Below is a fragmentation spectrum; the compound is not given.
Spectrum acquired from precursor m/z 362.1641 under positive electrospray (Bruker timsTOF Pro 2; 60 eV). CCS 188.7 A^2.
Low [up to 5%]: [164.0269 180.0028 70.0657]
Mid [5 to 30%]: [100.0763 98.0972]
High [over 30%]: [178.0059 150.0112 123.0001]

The [M+H]+ assignment implies a neutral mass of 362.1641 - 1.0073 = 361.1568 Da.
At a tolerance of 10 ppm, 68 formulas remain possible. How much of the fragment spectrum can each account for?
C17H23N5O2S -1.2 ppm, 100%
C14H21F2N5O4 +1.8 ppm, 100%
C19H24ClN3O2 +3.1 ppm, 100%
Coverage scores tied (C19H24ClN3O2, C17H23N5O2S); formula set to C19H24ClN3O2 (+3.1 ppm, RDBE 9).
Identify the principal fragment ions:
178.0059 C9H5ClNO+, loss of C10H20N2O
150.0112 C8H5ClN+, loss of C11H20N2O2
100.0763 C5H10NO+, loss of C14H15ClN2O; methylene-morpholinium
98.0972 C6H12N+, loss of C13H13ClN2O2
Hence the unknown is O=C(c1cc2ccc(Cl)cc2[nH]1)N1CCCC(CN2CCOCC2)C1, corresponding to C19H24ClN3O2.
